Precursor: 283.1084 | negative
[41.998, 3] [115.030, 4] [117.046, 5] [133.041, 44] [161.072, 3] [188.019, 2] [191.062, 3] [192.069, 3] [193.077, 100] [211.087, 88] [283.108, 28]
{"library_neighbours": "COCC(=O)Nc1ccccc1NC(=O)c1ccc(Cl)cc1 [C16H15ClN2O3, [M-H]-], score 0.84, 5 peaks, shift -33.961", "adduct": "[M-H]-", "neutral_mass": "284.1161", "formula": "C16H16N2O3", "fragments": "211.087 C13H11N2O-; 193.077 C13H9N2-; 133.041 C7H5N2O-; 117.046 C7H5N2-; 115.030 C7H3N2-; 41.998 CNO-", "name": "N-[2-(2-methoxyacetamido)phenyl]benzamide", "smiles": "c1ccccc1C(=O)Nc1ccccc1NC(=O)COC", "instrument": "Orbitrap ID-X, MSn scans merged into one pseudo-MS2", "collision_energy": "stepped or merged NCE 20/30/40/60"}
